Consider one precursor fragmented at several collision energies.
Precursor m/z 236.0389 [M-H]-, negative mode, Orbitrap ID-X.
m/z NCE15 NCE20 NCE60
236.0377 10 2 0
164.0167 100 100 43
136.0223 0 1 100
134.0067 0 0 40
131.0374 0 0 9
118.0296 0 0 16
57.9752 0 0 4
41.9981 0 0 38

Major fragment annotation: 136.0223 C7H6NS-; 134.0067 C7H4NS-; 118.0296 C7H4NO-; 41.9981 CNO-
What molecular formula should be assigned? C11H11NO3S
What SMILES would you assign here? O=C(O)CCN1C(=O)CSc2ccccc21
